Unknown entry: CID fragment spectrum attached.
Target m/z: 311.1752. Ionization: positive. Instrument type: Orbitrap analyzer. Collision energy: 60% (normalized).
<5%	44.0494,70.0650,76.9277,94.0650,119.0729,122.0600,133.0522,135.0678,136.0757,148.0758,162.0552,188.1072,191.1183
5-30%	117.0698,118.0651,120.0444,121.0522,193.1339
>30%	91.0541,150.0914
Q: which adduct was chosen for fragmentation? [M+H]+. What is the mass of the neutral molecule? 310.1681. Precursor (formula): C19H23N2O2+. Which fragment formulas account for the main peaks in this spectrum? 150.0914 C9H12NO+; 121.0522 C7H7NO+; 120.0444 C7H6NO+; 118.0651 C8H8N+; 91.0541 C7H7+. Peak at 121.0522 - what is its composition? C7H7NO+. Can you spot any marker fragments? 91.0541 = benzyl/tropylium. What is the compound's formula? C19H22N2O2. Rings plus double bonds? 10. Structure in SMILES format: c1cccc(N2CCN(C(=O)Cc3ccccc3)CC2)c1OC. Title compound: PTGR2-IN-1.
